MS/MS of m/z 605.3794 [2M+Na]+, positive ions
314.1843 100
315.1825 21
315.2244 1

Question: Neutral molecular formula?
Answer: C16H25N3O2
Question: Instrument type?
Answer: Bruker timsTOF Pro 2
Question: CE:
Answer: 20/40/60 eV combined
Question: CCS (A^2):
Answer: 273.8
